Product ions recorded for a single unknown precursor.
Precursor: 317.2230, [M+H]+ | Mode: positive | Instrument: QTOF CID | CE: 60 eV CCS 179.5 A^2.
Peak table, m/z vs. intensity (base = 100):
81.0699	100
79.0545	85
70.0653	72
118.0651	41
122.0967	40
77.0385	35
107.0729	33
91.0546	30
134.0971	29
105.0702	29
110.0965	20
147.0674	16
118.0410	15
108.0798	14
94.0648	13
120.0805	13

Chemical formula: C19H28N2O2. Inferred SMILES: c1c(C)ccc(NC(=O)CN(C2CC2)C2CCCCC2O)c1C.
